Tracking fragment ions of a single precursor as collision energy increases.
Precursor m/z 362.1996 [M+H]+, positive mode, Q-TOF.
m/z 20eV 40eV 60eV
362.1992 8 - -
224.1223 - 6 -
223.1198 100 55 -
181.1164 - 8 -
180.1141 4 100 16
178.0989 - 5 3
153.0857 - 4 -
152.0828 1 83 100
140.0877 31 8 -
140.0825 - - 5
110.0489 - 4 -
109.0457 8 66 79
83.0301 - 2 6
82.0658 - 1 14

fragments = 223.1198 C10H15N4O2+; 140.0877 C8H11FN+; 109.0457 C7H6F+
formula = C18H24FN5O2
smiles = CN(Cc1ccc(F)cc1)C(=O)NCCCn1nc2n(c1=O)CCCC2
